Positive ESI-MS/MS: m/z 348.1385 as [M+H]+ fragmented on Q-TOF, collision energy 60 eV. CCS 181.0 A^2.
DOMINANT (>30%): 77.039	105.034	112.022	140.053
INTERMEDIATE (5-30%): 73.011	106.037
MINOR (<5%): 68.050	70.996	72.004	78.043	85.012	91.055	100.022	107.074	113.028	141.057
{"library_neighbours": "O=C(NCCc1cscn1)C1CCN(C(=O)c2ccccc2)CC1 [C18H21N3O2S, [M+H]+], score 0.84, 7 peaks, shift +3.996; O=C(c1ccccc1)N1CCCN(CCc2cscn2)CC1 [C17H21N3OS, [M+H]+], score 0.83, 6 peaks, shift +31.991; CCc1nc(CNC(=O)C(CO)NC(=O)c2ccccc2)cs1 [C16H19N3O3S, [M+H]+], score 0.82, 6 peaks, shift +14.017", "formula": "C17H21N3O3S", "smiles": "CCC(NC(=O)C(CO)NC(=O)c1ccccc1)c1nc(C)cs1"}
